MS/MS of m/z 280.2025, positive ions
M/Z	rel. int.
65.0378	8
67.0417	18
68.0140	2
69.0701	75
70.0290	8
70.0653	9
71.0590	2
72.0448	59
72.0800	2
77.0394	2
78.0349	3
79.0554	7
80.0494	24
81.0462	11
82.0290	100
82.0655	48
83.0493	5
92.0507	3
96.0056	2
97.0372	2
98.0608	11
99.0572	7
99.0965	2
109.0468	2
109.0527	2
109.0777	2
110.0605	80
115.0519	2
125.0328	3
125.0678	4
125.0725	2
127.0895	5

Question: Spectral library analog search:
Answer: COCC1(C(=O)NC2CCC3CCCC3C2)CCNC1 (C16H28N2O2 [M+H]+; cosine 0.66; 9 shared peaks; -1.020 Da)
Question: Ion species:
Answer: [M+H]+
Question: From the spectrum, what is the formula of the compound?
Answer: C15H25N3O2
Question: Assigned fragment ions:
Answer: 110.0605 C6H8NO+; 82.0655 C5H8N+; 82.0290 C4H4NO+; 72.0448 C3H6NO+; 69.0701 C5H9+
Question: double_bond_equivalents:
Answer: 5
Question: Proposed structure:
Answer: CCc1cc(CNC(=O)NC(C)C2CCCCC2)on1
Question: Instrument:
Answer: Bruker timsTOF Pro 2
Question: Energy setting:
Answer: 60 eV
Question: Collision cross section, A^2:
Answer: 172.4
